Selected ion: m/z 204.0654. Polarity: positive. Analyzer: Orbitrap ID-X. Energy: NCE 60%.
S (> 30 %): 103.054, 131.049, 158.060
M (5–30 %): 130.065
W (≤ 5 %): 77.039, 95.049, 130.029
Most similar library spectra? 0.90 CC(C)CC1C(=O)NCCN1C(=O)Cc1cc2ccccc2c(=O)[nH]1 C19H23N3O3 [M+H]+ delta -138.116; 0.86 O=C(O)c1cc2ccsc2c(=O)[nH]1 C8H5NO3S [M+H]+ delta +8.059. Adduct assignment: [M+H]+. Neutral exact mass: 203.0582. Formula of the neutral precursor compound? C11H9NO3. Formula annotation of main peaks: 158.060 C10H8NO+; 130.065 C9H8N+. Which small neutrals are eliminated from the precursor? CH2O2 (formic acid (or H2O + CO)) to 158.060. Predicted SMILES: O=C(O)Cc1cc2ccccc2c(=O)[nH]1.
